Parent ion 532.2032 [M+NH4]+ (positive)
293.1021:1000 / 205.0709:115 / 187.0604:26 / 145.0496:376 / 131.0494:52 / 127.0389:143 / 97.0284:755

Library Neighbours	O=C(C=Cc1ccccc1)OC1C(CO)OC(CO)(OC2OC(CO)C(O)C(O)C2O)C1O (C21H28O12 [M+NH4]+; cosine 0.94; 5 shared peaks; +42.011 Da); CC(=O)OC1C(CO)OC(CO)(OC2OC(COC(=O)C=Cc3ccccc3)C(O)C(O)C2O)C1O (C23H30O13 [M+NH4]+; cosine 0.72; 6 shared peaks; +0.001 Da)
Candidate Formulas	C24H34O8S2 (-0.3 ppm), C21H36Cl2F4O3S (-0.9 ppm), C20H31ClN8O2S2 (-1.2 ppm), C23H30O13 (+1.4 ppm), C25H30ClF3N2O2S (+4.9 ppm); 230 CHNOPSFCl formulas within 5 ppm
Formula	C23H30O13
Fragments	293.1021 C15H17O6+, 145.0496 C6H9O4+, 97.0284 C5H5O2+
Class	Cinnamic acid esters
Smiles	CC(=O)OCC1OC(OC2(CO)OC(CO)C(OC(=O)C=Cc3ccccc3)C2O)C(O)C(O)C1O
Instrument	Orbitrap ID-X
Collision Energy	NCE 20%
